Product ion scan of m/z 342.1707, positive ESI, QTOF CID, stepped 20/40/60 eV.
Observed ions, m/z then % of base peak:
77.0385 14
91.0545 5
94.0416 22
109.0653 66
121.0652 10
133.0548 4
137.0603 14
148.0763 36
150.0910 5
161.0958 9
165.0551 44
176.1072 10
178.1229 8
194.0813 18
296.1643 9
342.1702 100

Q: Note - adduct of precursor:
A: [M+H]+
Q: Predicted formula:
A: C20H23NO4
Q: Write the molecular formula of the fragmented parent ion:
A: C20H24NO4+
Q: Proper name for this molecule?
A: 2-(3-methoxyphenyl)-2-[3-(4-methoxyphenyl)pyrrolidin-1-yl]acetic acid
Q: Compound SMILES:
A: COc1cccc(C(C(=O)O)N2CCC(c3ccc(OC)cc3)C2)c1
